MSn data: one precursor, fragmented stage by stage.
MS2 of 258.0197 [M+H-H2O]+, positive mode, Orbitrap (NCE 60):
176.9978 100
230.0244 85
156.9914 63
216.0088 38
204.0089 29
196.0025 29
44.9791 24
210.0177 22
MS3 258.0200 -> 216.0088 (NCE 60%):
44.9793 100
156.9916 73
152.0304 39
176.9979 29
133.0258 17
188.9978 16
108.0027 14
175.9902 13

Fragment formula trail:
C11H7F3NOS+ -(C2H2O)-> C9H5F3NS+
Which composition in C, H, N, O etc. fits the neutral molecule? C11H8F3NO2S
Assigned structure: C(CC(=O)O)c1nc2cc(C(F)(F)F)ccc2s1
